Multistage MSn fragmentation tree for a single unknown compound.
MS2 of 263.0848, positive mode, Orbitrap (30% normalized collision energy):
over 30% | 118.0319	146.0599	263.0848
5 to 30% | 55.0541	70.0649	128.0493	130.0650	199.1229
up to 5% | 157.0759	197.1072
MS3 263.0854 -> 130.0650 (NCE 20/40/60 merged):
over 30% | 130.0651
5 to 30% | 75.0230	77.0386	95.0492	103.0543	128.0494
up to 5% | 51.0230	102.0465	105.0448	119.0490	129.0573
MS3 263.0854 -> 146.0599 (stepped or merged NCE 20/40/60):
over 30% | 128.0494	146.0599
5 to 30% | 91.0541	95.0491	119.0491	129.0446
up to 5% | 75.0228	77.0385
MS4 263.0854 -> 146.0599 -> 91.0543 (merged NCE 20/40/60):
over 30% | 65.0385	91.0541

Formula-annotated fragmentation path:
C13H15N2O2S+ -(C4H7NO2S)-> C9H8N+
{"adduct": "[M+H]+", "formula": "C13H14N2O2S", "smiles": "O=S(=O)(c1ccc2ccccc2n1)N1CCCC1"}
